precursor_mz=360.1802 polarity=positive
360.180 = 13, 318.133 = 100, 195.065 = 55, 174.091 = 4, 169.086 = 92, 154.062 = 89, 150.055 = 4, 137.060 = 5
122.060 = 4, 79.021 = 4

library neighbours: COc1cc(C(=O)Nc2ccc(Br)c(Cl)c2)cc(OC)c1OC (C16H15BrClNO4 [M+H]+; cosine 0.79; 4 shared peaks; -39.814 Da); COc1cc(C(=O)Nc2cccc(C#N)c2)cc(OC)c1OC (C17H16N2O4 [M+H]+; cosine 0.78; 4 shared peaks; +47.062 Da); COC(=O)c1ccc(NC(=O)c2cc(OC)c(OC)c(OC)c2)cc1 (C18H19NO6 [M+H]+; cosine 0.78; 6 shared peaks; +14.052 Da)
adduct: [M+H]+
formula: C20H25NO5
smiles: COc1cc(C(=O)Nc2cc(C)c(O)cc2C(C)C)cc(OC)c1OC
instrument: Orbitrap ID-X
collision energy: 30% (normalized)
